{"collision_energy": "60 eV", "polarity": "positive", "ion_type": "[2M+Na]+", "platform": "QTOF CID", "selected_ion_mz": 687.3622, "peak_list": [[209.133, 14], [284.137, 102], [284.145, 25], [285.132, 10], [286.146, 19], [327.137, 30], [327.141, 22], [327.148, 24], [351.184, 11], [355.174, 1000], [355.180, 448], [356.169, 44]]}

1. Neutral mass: 332.1848
2. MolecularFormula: C17H24N4O3
3. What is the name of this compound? 1-{3-[2-(5-cyclobutyl-1,3,4-oxadiazol-2-yl)piperidine-1-carbonyl]azetidin-1-yl}ethan-1-one
4. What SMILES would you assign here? CC(=O)N1CC(C(=O)N2CCCCC2c2nnc(C3CCC3)o2)C1
